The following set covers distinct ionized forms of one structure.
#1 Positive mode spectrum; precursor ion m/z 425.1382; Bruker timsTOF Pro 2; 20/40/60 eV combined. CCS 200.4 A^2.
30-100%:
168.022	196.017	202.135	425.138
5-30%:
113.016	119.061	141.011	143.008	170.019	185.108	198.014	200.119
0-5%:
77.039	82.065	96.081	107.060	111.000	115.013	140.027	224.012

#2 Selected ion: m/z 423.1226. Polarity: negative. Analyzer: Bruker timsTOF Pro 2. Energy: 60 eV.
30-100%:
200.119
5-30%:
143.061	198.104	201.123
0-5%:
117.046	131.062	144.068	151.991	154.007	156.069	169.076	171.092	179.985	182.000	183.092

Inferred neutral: 424.1309 from 425.1382 as [M+H]+; 424.1299 from 423.1226 as [M-H]-
Give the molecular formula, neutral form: C22H21ClN4O3. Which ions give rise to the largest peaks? from the [M-H]- precursor, 200.119 C12H14N3-; 198.104 C12H12N3-; 156.069 C10H8N2-; 143.061 C9H7N2-; 117.046 C7H5N2-. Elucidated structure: O=C(CN1C(=O)COc2ccc(Cl)cc21)N1CCC(c2nc3ccccc3[nH]2)CC1. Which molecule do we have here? 4-{2-[4-(1H-1,3-benzodiazol-2-yl)piperidin-1-yl]-2-oxoethyl}-6-chloro-3,4-dihydro-2H-1,4-benzoxazin-3-one.
